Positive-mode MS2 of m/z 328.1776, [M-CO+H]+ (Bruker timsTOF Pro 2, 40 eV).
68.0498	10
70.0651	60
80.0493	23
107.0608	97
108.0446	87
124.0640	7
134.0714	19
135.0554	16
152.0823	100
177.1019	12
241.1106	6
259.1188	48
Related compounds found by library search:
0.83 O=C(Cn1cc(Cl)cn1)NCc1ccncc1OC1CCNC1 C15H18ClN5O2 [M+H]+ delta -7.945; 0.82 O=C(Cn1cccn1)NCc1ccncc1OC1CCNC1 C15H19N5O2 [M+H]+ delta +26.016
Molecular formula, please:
C18H21N5O3
Can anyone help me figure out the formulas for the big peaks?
177.1019 C10H13N2O+, 152.0823 C7H10N3O+, 135.0554 C7H7N2O+, 134.0714 C7H8N3+, 70.0651 C4H8N+, 68.0498 C4H6N+
Rings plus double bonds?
11
Structure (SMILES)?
O=C(Cn1nc2n(c1=O)CCCC2)N1CC(=O)N(Cc2ccccc2)C1
